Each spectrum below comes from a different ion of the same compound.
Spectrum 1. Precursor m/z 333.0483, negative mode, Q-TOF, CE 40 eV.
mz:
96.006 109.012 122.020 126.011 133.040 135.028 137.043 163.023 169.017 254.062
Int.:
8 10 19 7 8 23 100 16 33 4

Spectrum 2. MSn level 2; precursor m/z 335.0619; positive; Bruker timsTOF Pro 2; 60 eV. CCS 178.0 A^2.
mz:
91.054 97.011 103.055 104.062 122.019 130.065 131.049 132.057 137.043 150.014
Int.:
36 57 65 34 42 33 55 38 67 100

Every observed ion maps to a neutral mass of 334.0556 from 333.0483 as [M-H]-; 334.0546 from 335.0619 as [M+H]+.
Formula: C16H15ClN2O2S
Fragments: from the [M-H]- precursor, 169.017 C7H6ClN2O-; 163.023 C9H7OS-; 137.043 C8H9S-; 135.028 C8H7S-; 122.020 C7H6S-
Smiles: c1cc(Cl)c(C(N)=O)cc1NC(=O)C1CC1c1ccc(C)s1
